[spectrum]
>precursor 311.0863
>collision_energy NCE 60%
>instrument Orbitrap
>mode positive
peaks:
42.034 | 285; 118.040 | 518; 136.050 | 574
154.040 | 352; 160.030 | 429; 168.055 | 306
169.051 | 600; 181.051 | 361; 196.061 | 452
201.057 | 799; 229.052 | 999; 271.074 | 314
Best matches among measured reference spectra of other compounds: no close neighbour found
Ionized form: [M+H]+
Formula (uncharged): C12H9F3N6O
Fragmentation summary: 271.074 C12H8FN6O+; 118.040 C6H4N3+
Structural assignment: Cn1cc(NC(=O)c2ccc3nncn3c2)c(C(F)(F)F)n1
